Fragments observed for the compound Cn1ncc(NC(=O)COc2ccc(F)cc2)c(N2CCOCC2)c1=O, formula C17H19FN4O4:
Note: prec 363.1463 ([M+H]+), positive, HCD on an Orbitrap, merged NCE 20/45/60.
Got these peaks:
- Intense [over 30%]: 363.1459
- Moderate [5 to 30%]: 97.0446, 125.0395, 151.0613, 165.0768, 166.0848, 167.0926, 179.0927, 193.0719, 209.1031, 220.0953
- Faint [up to 5%]: 191.0925
